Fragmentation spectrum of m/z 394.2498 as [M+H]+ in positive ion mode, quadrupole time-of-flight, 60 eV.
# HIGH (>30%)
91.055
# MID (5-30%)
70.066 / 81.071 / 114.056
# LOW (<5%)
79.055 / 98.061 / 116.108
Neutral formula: C24H31N3O2. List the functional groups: alcohol, tertiary amine, urea, benzene ring, pyrrolidine. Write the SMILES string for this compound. O=C(NC1CN(Cc2ccccc2)CC1c1ccccc1)N1CCCC1CCO.
